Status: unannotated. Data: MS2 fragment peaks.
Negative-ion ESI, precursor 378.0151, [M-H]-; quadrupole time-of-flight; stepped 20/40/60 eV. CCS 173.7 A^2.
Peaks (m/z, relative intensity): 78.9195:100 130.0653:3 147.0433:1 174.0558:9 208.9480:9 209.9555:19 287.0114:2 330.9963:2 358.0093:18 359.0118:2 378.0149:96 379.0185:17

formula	C17H15BrFNO3
smiles	O=C(CCc1ccc(C(=O)O)cc1)NCc1cc(Br)ccc1F
